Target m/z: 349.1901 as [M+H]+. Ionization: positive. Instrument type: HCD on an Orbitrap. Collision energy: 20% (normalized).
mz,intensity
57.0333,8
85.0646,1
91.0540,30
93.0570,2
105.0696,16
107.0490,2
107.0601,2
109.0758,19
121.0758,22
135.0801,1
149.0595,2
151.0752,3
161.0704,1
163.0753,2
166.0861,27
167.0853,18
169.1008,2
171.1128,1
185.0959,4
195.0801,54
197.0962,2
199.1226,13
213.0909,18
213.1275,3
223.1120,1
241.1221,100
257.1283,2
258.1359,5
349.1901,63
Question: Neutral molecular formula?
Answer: C22H24N2O2
Question: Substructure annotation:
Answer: secondary amine; benzene ring; pyridine
Question: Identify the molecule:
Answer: 1-[2-(benzyloxy)-3-ethoxyphenyl]-N-(pyridin-2-ylmethyl)methanamine
Question: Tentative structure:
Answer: CCOc1cccc(CNCc2ccccn2)c1OCc1ccccc1
